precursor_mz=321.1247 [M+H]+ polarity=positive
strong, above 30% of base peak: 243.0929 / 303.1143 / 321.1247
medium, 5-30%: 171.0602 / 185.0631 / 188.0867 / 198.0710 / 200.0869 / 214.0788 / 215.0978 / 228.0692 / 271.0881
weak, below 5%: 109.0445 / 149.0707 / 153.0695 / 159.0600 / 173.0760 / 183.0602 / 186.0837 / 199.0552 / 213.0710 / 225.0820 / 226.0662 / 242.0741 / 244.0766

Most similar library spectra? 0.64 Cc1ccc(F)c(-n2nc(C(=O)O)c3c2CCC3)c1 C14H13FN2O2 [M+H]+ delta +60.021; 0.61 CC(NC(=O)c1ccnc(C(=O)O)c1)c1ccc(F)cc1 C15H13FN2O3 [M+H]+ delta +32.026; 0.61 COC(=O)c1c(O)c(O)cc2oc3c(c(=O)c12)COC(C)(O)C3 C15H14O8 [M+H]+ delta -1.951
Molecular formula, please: C16H17FN2O4
Ion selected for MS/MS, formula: C16H18FN2O4+
Q: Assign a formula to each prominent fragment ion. 303.1143 C16H16FN2O3+, 271.0881 C15H12FN2O2+, 243.0929 C14H12FN2O+
Structure, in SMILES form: CC1(O)Cc2[nH][nH]c(=O)c2C(c2cccc(F)c2)C1C(=O)OC
Q: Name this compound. methyl 4-(3-fluorophenyl)-3,6-dihydroxy-6-methyl-4,5,6,7-tetrahydro-1H-indazole-5-carboxylate
MS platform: Orbitrap ID-X
Collision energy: stepped or merged NCE 20/30/60
